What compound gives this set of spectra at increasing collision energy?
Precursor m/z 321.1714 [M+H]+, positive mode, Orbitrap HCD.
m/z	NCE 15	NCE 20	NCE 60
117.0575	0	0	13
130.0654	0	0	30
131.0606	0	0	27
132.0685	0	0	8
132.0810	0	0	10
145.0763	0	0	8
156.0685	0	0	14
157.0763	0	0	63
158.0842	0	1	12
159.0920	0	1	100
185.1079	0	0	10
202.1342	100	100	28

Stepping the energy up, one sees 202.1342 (C12H16N3+) lose its lead to 159.0920 (C10H11N2+).
Q: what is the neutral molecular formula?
C19H20N4O
Which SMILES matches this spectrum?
O=C(Nc1ccccc1)N1CCN(c2cccc3[nH]ccc23)CC1
Name:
iGOT1-01
